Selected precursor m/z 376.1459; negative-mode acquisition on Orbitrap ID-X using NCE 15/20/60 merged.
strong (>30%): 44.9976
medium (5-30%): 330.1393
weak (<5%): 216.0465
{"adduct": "[M+HCOO]-", "candidate_formulas": "C11H24F2N3O4P (+1.4 ppm), C16H21N5OS (+3.1 ppm), C12H26FNO6S (+3.7 ppm); 22 CHNOPSFCl formulas within 5 ppm", "formula": "C16H21N5OS", "smiles": "CC(C)(C)NC(=O)CSc1nnc2n1CCN2c1ccccc1"}
